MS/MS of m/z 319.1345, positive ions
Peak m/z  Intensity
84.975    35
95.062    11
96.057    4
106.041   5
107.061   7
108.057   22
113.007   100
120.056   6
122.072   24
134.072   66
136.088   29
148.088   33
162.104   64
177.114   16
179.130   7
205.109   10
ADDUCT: [M+H]+
CANDIDATE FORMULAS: C14H18N6OS (+3.0 ppm), C15H23FO4S (-9.1 ppm), C13H17F3N4O2 (-9.9 ppm); 53 CHNOPSFCl formulas within 10 ppm
FORMULA: C14H18N6OS
SMILES: CCc1nnsc1C(=O)N1CCCN(c2cccnn2)CC1
INSTRUMENT: Bruker timsTOF Pro 2
COLLISION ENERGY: 40 eV
CCS: 239.3
